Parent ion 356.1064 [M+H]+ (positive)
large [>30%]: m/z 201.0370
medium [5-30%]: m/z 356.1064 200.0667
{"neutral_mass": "355.0991", "candidate_formulas": "C12H16F3N3O6 (0.0 ppm), C18H17N3O3S (+0.2 ppm), C11H20ClFN5O3P (+4.2 ppm); 48 CHNOPSFCl formulas within 5 ppm", "formula": "C18H17N3O3S", "smiles": "c1csc(C(=O)N2CCN3C(=O)NC(=O)C3C2)c1-c1ccc(C)cc1", "instrument": "Orbitrap ID-X", "collision_energy": "20% (normalized)"}
